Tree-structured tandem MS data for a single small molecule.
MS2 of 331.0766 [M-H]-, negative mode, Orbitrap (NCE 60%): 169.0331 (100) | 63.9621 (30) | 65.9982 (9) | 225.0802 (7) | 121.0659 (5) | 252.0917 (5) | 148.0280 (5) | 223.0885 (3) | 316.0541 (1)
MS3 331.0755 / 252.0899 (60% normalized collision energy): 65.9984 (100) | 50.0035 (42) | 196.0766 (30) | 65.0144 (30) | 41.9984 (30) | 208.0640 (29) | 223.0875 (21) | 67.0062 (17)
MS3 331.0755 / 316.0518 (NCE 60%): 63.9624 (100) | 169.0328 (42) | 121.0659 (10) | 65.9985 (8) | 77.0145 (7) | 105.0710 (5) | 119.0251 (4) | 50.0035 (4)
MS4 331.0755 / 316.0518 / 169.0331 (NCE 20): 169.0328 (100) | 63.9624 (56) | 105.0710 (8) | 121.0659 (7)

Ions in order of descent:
C16H15N2O4S-, minus CH3 gives C15H12N2O4S-, minus C7H3N2O2 gives C8H9O2S-
Which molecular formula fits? C16H16N2O4S. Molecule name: 4-ETHYL-N-(3-METHYL-2-OXO-2,3-DIHYDRO-1,3-BENZOXAZOL-6-YL)BENZENE-1-SULFONAMIDE. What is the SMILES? CCc1ccc(S(=O)(=O)Nc2ccc3c(c2)oc(=O)n3C)cc1.
